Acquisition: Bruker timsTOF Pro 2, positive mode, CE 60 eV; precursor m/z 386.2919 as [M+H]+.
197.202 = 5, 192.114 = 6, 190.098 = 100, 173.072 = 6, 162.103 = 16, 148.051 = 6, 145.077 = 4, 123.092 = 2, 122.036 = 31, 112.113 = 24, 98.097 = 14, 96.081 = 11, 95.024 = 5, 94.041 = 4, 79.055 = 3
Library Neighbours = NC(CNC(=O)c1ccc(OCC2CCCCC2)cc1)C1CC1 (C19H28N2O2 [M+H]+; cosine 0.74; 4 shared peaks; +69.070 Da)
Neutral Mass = 385.2842
Formula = C22H35N5O
Precursor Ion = C22H36N5O+
Rdbe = 8
Smiles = Nc1nc(C2CCCC2)ncc1C(=O)N1CCCC(CN2CCCCCC2)C1
Name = 5-{3-[(azepan-1-yl)methyl]piperidine-1-carbonyl}-2-cyclopentylpyrimidin-4-amine
